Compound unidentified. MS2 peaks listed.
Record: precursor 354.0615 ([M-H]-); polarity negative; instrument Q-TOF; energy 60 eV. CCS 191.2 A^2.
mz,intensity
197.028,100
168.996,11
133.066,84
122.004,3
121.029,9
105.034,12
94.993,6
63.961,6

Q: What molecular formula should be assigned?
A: C16H15F2NO4S
Q: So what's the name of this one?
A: N-(3,5-difluoro-4-methoxyphenyl)-3,4-dihydro-2H-1-benzopyran-6-sulfonamide
Q: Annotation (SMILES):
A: COc1c(F)cc(NS(=O)(=O)c2ccc3c(c2)CCCO3)cc1F
